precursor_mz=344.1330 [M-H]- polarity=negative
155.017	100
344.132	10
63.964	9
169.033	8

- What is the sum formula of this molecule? C19H23NO3S
- Tentative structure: c1ccccc1C(CC)C(=O)NCCS(=O)(=O)Cc1ccccc1
- Which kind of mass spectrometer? Bruker timsTOF Pro 2
- Collision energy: 20 eV
- Collision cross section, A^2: 182.0
